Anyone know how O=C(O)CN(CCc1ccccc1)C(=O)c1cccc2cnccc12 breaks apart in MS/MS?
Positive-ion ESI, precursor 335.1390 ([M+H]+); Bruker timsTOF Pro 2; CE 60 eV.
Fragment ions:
major (30-100%): [129.0582 [C9H7N+]]
moderate (5-30%): [102.0473 [C8H6+]	103.0550 [C8H7+]	128.0503 [C9H6N+]	158.0608 [C10H8NO+]	174.0557	185.0722 [C11H9N2O+]]
minor (0-5%): [143.0737 [C10H9N+]]
Collision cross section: 176.9
